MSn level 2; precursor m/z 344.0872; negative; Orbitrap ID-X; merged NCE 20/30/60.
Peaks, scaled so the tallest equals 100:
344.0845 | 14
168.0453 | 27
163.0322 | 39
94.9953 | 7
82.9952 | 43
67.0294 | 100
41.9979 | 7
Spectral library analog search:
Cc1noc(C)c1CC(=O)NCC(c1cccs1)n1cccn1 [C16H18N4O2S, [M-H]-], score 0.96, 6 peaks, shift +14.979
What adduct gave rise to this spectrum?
[M-H]-
What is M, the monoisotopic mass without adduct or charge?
345.0947
Possible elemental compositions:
C17H16FN3O2S (-0.7 ppm), C13H25Cl2NO3S (+3.6 ppm), C11H18ClF6NO2 (+4.2 ppm); 44 CHNOPSFCl formulas within 5 ppm
Identify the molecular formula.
C17H16FN3O2S
SMILES:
COc1ccc(C(=O)NCC(c2cccs2)n2cccn2)cc1F
